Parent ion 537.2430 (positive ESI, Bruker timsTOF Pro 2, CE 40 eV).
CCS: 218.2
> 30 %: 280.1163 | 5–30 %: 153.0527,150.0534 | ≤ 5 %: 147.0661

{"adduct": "[2M+Na]+", "formula": "C12H19NO5", "fragments": "280.1163 C12H19NNaO5+; 153.0527 C6H10NaO3+; 150.0534 C6H9NNaO2+", "rdbe": "4", "smiles": "O=C(O)CC1COCCN1C(=O)COCC1CC1"}
